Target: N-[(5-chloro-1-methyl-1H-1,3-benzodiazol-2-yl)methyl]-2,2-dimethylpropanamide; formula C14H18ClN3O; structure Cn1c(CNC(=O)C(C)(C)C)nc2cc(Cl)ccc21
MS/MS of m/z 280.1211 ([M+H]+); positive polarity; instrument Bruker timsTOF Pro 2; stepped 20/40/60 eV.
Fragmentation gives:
- INTENSE (above 30% of base peak): 280.1220; 179.0375
- FAINT (below 5%): 196.0641; 137.0032; 144.0687; 117.0567
Ion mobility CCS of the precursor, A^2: 169.3
